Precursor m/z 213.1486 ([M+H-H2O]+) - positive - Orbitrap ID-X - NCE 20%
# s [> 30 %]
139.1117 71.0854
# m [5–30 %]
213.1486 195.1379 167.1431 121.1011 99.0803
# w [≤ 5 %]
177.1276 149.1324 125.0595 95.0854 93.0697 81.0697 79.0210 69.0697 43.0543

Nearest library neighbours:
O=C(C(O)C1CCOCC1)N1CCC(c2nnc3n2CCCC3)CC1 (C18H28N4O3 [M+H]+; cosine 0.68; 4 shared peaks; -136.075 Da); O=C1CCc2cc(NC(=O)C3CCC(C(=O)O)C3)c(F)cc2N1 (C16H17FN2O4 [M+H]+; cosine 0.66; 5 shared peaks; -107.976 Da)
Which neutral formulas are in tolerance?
C12H22O4 (+0.3 ppm)
Write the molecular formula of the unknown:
C12H22O4
What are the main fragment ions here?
195.1379 C12H19O2+, 139.1117 C9H15O+, 121.1011 C9H13+, 99.0803 C6H11O+, 71.0854 C5H11+
Parent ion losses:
H2O (water) to 195.1379
What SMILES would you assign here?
OC(CC)C(C)C1CCC(C(C)C(=O)O)O1
